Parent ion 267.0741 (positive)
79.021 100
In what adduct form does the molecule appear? [M+Na]+
Which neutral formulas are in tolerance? C13H12N2O3 (+0.4 ppm), C10H16ClF3O (+2.9 ppm), C6H18ClN4O2P (-2.9 ppm), C9H16F3O2P (+3.6 ppm); 11 CHNOPSFCl formulas within 5 ppm
Suggest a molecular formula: C13H12N2O3
MS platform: Orbitrap ID-X
CE: 60% (normalized)
